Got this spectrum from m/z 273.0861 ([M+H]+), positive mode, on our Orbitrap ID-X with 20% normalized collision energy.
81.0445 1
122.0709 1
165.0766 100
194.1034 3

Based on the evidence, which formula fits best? C9H13ClN6O2
Interpret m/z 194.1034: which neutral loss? CH2ClNO
Compound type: Diazines / Pyrimidines and pyrimidine derivatives
Please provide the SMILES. Cc1ncc(CNC(=O)N(CCCl)N=O)c(N)n1
Compound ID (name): Nimustine
